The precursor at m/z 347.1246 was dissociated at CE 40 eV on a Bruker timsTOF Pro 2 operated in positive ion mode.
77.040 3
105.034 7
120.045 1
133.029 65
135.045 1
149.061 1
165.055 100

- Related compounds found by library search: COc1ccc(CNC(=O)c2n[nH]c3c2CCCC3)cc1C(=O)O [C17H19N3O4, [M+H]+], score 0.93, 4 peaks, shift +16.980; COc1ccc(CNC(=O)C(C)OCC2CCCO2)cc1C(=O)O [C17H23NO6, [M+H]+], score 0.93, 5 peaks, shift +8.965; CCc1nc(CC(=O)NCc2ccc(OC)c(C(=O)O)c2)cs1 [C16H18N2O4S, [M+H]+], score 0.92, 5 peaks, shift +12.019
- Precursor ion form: [M+H]+
- Formula: C17H18N2O6
- Translate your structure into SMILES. COc1ccc(CNC(=O)c2ncoc2C2CCCO2)cc1C(=O)O
- Structure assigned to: 2-methoxy-5-({[5-(oxolan-2-yl)-1,3-oxazol-4-yl]formamido}methyl)benzoic acid
